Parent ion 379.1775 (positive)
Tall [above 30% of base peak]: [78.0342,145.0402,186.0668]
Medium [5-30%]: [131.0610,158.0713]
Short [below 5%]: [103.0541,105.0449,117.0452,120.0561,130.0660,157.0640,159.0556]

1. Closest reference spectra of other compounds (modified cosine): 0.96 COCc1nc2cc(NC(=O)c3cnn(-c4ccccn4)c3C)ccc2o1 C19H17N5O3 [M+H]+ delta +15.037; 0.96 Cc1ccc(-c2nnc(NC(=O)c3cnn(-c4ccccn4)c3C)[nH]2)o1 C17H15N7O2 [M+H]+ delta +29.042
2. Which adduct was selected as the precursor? [M+H]+
3. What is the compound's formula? C21H22N4O3
4. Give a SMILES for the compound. CCOC(=O)C(Cc1ccccc1)NC(=O)c1cnn(-c2ccccn2)c1C
5. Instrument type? Bruker timsTOF Pro 2
6. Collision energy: 60 eV
7. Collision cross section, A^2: 192.2
